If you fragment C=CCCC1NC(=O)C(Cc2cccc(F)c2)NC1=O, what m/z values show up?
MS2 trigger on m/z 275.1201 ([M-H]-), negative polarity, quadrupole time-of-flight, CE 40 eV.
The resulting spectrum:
111.020 100 C4H3N2O2-
121.045 12 C8H6F-
101.041 11
109.046 7 C7H6F-
166.073 5 C8H10N2O2-
166.078 3
165.066 2 C8H9N2O2-
101.037 2 C3H5N2O2-
